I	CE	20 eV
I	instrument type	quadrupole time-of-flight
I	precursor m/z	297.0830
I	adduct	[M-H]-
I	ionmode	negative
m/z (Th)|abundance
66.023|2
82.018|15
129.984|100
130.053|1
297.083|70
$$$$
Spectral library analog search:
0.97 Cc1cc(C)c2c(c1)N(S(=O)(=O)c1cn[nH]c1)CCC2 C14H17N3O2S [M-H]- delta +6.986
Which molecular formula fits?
C12H15FN4O2S
Parent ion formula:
C12H14FN4O2S-
MS2 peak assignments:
129.984 C3H2N2O2S-
Structure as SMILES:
CCCNc1cccc(F)c1NS(=O)(=O)c1c[nH]cn1
Exam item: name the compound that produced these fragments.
N-[2-fluoro-6-(propylamino)phenyl]-1H-imidazole-4-sulfonamide
